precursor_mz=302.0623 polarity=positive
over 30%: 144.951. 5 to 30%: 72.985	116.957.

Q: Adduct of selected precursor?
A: [M+H]+
Q: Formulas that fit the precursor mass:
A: C13H16ClNO3S (+3.6 ppm), C13H10F3NO4 (-3.9 ppm), C12H16NO4PS (+4.2 ppm), C11H9F6NO2 (+4.2 ppm); 52 CHNOPSFCl formulas within 10 ppm
Q: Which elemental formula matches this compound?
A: C13H16ClNO3S
Q: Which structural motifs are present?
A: carboxylic acid; amide; piperidine; thiophene; aryl chloride
Q: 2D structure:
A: O=C(O)CCC1CCCN(C(=O)c2ccc(Cl)s2)C1
Q: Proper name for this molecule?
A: 3-[1-(5-chlorothiophene-2-carbonyl)piperidin-3-yl]propanoic acid
Q: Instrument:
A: Bruker timsTOF Pro 2
Q: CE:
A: 60 eV
